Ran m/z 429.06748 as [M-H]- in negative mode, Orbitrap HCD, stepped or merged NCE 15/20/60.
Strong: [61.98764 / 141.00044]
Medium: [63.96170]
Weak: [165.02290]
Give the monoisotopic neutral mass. 430.0754
Which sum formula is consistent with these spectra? C21H19ClN2O4S
Propose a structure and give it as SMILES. COc1cccc(C=NNS(=O)(=O)c2ccccc2)c1OCc1cccc(Cl)c1
